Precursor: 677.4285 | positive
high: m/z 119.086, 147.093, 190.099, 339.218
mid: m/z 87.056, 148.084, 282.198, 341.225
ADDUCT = [2M+H]+
FORMULA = C20H26N4O
FRAGMENTS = 339.218 C20H27N4O+; 190.099 C10H12N3O+; 147.093 C9H11N2+; 119.086 C9H11+; 87.056 C3H7N2O+
NAME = 3-[(2,6-dimethylphenyl)methyl]-3-methyl-1-(2-methyl-5,6,7,8-tetrahydroquinazolin-5-yl)urea
SMILES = Cc1ncc2c(n1)CCCC2NC(=O)N(C)Cc1c(C)cccc1C
INSTRUMENT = Bruker timsTOF Pro 2
COLLISION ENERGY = 60 eV
CCS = 246.9
